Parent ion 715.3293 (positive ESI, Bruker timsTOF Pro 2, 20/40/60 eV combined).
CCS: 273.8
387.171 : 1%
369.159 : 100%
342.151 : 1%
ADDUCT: [2M+Na]+
FORMULA: C19H23FN2O3
